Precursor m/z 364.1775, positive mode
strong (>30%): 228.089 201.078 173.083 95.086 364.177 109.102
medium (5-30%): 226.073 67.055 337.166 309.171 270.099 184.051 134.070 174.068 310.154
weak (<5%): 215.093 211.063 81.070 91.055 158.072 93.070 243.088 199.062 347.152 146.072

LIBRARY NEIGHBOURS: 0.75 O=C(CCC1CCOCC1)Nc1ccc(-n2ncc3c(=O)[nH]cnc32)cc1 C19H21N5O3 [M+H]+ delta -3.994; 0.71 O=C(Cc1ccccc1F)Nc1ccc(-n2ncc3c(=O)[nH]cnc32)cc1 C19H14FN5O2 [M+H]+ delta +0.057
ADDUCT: [M+H]+
CANDIDATE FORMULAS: C15H24F3N5S (-0.6 ppm), C20H21N5O2 (+1.9 ppm), C14H28F3NO4S (+3.1 ppm), C15H19F2N9 (-8.1 ppm), C12H28ClF2N5OS (+8.6 ppm); 57 CHNOPSFCl formulas within 10 ppm
FORMULA: C20H21N5O2
PRECURSOR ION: C20H22N5O2+
FRAGMENTS: 228.089 C11H10N5O+, 109.102 C8H13+, 95.086 C7H11+
SMILES: O=C(CC1CC2CCC1C2)Nc1ccc(-n2ncc3c(=O)[nH]cnc32)cc1
INSTRUMENT: Bruker timsTOF Pro 2
COLLISION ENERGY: 40 eV
CCS: 201.6
